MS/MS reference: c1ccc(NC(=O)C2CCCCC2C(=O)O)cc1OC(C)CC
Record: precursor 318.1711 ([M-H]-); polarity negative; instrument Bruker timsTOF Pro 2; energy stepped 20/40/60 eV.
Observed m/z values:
# 质荷比	相对强度	归属
318.171	100	C18H24NO4-
153.056	46	C8H9O3-
134.025	45	C7H4NO2-
107.037	45	C6H5NO-
164.108	30	C10H14NO-
300.160	30	C18H22NO3-
274.181	22	C17H24NO2-
272.165	11	C17H22NO2-
